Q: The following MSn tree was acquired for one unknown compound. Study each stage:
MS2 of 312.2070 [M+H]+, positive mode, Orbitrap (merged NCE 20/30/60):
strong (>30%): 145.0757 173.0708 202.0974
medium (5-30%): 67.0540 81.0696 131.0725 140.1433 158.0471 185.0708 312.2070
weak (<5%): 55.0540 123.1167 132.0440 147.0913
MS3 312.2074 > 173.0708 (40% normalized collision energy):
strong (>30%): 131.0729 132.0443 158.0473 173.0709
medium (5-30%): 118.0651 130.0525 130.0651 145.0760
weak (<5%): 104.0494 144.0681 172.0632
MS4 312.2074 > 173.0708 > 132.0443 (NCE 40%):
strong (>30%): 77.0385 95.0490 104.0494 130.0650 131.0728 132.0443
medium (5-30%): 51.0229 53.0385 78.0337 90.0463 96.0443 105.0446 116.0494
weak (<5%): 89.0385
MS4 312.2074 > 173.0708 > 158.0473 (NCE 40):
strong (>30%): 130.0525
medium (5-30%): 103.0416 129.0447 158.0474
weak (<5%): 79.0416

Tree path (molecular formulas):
C19H26N3O+ -(C9H17N)-> C10H9N2O+ -(C2H3N)-> C8H6NO+
C19H26N3O+ -(C9H17N)-> C10H9N2O+ -(CH3)-> C9H6N2O+
formula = C19H25N3O
smiles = N(C(=O)N1CC2CCCCCCC21)c1ccc2ccn(C)c2c1
